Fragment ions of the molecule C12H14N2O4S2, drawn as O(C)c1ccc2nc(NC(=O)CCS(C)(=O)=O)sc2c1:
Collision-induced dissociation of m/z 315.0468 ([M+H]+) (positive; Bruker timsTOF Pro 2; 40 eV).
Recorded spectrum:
166.0199 ... 17 <C7H6N2OS+>
181.0434 ... 100 <C8H9N2OS+>
193.0433 ... 8 <C9H9N2OS+>
217.0436 ... 4 <C11H9N2OS+>
235.0541 ... 3 <C11H11N2O2S+>
Collision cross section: 166.2
